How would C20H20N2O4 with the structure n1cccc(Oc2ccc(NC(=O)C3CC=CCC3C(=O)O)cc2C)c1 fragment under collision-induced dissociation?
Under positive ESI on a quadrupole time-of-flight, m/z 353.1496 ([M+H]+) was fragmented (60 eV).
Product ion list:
MAJOR (> 30 %): 77.039 / 78.034 / 79.042 / 79.054 / 107.073 / 123.068 / 131.073 / 159.068 / 199.087 / 201.103 | MODERATE (5–30 %): 106.065 / 122.060 / 130.065 / 172.039 / 184.073 / 281.093
CCS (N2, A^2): 196.4
